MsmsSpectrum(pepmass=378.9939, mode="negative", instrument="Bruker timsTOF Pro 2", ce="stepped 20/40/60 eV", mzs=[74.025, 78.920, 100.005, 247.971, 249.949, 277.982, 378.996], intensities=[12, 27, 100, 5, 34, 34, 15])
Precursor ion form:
[M-H]-
Elemental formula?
C15H13BrN2O5
Which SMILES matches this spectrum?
O=C(O)CNC(=O)c1c[nH]cc1-c1cc(Br)c2c(c1)OCCO2
